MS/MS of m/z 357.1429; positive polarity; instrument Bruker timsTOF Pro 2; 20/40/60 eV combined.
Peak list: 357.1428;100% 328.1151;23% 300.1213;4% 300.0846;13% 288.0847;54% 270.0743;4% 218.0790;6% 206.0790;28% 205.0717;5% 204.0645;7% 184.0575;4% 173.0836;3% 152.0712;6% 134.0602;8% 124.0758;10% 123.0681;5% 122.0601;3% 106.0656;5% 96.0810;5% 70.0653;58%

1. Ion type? [M+H]+
2. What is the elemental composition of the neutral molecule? C17H19F3N2O3
3. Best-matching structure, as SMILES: Cc1ccc(NC(=O)C2CC(=O)N(C3CC3)C2)c(OCC(F)(F)F)c1
